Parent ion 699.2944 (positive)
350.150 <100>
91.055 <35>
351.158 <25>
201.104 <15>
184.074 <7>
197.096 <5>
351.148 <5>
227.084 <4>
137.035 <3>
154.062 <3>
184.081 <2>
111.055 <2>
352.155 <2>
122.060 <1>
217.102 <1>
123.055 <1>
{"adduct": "[2M+H]+", "formula": "C20H19N3O3", "precursor_ion": "C40H39N6O6+", "fragments": "350.150 C20H20N3O3+; 201.104 C12H13N2O+; 91.055 C7H7+", "diagnostic_ions": "91.055 = benzyl/tropylium", "smiles": "O=C(NCc1cccc(O)c1)Nc1ccc(OCc2ccccc2)nc1", "instrument": "Bruker timsTOF Pro 2", "collision_energy": "40 eV", "ccs": "250.1"}
